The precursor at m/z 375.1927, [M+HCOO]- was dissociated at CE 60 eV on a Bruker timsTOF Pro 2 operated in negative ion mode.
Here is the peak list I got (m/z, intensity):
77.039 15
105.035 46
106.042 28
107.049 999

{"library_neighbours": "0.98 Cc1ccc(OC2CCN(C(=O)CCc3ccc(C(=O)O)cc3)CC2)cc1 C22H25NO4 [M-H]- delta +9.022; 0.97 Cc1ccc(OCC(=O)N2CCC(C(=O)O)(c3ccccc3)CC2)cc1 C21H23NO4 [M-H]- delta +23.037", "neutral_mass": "330.1943", "candidate_formulas": "C10H28FN6O3P (+0.1 ppm), C19H26N2O3 (+0.5 ppm), C14H29F3N2OS (-2.3 ppm); 25 CHNOPSFCl formulas within 10 ppm", "formula": "C19H26N2O3", "precursor_ion": "C20H27N2O5-", "fragments": "107.049 C7H7O-; 105.035 C7H5O-", "smiles": "Cc1ccc(OCCNC(=O)C2CCCN(C(=O)C3CC3)C2)cc1", "name": "1-cyclopropanecarbonyl-N-[2-(4-methylphenoxy)ethyl]piperidine-3-carboxamide"}
